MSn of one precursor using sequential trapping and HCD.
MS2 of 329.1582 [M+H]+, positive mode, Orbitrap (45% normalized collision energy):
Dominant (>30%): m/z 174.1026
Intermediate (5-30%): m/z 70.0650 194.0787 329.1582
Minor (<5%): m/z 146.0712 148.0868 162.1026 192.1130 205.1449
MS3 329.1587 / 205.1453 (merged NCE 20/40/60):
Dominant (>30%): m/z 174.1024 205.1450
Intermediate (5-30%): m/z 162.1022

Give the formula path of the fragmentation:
C15H20F3N4O+, minus C4H3F3O gives C11H17N4+
1. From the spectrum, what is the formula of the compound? C15H19F3N4O
2. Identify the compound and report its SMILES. CN(C(=O)CCC(F)(F)F)C1CN(c2cc3c(nn2)CCC3)C1
